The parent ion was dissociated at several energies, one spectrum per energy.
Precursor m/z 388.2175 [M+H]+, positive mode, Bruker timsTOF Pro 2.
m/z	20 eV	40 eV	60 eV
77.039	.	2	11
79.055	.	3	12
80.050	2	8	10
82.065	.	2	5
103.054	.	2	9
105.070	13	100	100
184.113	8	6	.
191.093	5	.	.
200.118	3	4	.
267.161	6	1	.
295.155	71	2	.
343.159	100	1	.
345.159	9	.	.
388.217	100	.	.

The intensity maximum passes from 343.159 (C18H23N4OS+) at low energy to 105.070 (C8H9+) at high energy.
Fragments: 343.159 C18H23N4OS+; 295.155 C17H19N4O+; 105.070 C8H9+; 80.050 C5H6N+; 79.055 C6H7+; 77.039 C6H5+
Formula: C20H29N5OS
Smiles: c1ccc(C)cc1Cn1[nH]ccc1=NC(=O)CN1CC(SC)C(N(C)C)C1
